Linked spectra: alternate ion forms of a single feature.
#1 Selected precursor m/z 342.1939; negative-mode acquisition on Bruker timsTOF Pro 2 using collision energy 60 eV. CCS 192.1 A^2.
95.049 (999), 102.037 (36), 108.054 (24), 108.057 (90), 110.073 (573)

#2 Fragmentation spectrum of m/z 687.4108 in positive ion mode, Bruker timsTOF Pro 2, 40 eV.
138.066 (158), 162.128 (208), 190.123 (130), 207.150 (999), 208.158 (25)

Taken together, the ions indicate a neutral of 343.2012 from 342.1939 as [M-H]-; 343.2018 from 687.4108 as [2M+H]+.
Formula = C18H25N5O2
Fragments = from the [2M+H]+ precursor, 207.150 C12H19N2O+, 190.123 C12H16NO+, 162.128 C11H16N+, 138.066 C6H8N3O+
Smiles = C(=O)(Nc1cc(C)nn1C)NC(C(=O)N(CC)CC)c1ccccc1
